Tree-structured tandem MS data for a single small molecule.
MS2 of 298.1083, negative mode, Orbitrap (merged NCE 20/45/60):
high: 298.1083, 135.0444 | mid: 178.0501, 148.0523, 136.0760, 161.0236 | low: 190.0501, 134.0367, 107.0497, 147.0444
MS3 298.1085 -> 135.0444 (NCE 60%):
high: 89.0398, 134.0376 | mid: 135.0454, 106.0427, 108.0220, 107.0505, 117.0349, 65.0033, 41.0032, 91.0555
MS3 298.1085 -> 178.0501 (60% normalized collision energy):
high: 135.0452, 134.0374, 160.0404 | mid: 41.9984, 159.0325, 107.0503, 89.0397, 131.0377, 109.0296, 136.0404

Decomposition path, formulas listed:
C17H16NO4- -(C9H9NO2)-> C8H7O2-
C17H16NO4- -(C8H8O)-> C9H8NO3-
adduct	[M-H]-
formula	C17H17NO4
class	Phenylpropanoids and polyketides > Cinnamic acids and derivatives
name	n-trans-caffeoyltyramine
smiles	c1cc(O)c(O)cc1C=CC(=O)NCCc1ccc(O)cc1
reported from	Lycium chinense, Limoniastrum guyonianum, Ceratostigma willmottianum, among others
